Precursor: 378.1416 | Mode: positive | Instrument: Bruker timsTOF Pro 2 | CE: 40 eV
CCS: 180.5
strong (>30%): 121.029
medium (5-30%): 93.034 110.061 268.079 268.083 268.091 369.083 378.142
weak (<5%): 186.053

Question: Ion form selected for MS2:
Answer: [M+Na]+
Question: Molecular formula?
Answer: C19H21N3O4
Question: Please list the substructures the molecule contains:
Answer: amide, benzene ring
Question: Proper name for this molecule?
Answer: 4-[(3,5-dimethyl-1,2-oxazol-4-yl)methoxy]-N-methyl-N-[(5-methyl-1,2-oxazol-3-yl)methyl]benzamide
Question: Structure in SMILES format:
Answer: c1cc(C(=O)N(C)Cc2cc(C)on2)ccc1OCc1c(C)noc1C
